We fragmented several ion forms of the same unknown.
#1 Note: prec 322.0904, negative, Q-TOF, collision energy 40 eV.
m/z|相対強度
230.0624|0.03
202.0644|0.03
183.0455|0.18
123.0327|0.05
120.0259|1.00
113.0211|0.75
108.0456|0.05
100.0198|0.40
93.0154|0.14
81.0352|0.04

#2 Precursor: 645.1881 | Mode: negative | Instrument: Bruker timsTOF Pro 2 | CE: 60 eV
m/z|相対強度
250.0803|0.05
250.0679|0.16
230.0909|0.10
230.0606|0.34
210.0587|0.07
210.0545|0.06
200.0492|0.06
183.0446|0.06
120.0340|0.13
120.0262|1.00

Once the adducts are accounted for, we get 323.0977 from 322.0904 as [M-H]-, 323.0977 from 645.1881 as [2M-H]-.
Elemental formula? C16H15F2NO4
Main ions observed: from the [M-H]- precursor, 123.0327 C6H5NO2-, 120.0259 C7H3FN-, 113.0211 C6H3F2-, 108.0456 C6H6NO-
Compound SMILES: Cc1occc1C(=O)N(CCC(=O)O)Cc1cccc(F)c1F
